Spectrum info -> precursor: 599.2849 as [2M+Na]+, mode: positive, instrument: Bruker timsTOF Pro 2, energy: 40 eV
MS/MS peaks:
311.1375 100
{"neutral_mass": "288.1474", "formula": "C16H20N2O3", "fragments": "311.1375 C16H20N2NaO3+", "rdbe": "8"}
